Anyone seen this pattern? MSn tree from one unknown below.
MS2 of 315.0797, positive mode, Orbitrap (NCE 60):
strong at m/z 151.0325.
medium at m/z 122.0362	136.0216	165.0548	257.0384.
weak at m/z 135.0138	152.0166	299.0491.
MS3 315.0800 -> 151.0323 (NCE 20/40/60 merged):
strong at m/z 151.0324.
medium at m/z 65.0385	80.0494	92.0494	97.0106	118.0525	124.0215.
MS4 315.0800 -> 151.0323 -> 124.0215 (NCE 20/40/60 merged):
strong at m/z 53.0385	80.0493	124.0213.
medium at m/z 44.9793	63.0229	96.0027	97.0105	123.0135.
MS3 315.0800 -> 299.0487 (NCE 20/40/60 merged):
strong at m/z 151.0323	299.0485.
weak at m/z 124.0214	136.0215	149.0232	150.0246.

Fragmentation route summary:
C16H15N2O3S+ -(C9H8O3)-> C7H7N2S+ -(CHN)-> C6H6NS+
C16H15N2O3S+ -(CH4)-> C15H11N2O3S+
ADDUCT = [M+H]+
FORMULA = C16H14N2O3S
SMILES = COc1cccc(C(=O)Nc2ccc3ncsc3c2)c1OC
